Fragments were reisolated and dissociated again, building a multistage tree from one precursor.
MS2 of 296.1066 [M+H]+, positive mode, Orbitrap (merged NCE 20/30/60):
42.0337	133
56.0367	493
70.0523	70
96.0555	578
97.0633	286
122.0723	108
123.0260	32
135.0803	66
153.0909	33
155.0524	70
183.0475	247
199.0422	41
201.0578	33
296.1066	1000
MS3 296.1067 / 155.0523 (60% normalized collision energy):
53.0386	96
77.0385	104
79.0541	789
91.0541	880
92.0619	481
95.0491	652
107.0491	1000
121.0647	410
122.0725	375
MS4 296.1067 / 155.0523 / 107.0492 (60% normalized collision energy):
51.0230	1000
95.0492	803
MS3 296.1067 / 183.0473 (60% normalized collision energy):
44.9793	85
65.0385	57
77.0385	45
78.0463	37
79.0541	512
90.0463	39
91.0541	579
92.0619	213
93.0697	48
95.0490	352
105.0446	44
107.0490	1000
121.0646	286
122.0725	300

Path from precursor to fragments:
C13H18N3O3S+, minus C5H7N3O2 gives C8H11OS+, minus CH4S gives C7H7O+
C13H18N3O3S+, minus C4H7N3O gives C9H11O2S+
Give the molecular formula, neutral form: C13H17N3O3S
Structure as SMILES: COc1cc(C)c(S(=O)(=O)Nc2cn[nH]c2C)cc1C
